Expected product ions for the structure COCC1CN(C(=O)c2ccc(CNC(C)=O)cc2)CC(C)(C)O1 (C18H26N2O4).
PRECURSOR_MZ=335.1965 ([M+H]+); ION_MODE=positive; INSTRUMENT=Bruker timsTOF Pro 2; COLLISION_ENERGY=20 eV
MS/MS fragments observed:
142.1234 4
145.1018 3
176.0715 100
264.1236 8
276.1598 3
303.1709 10
317.1865 8
335.1973 87
CCS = 202.1
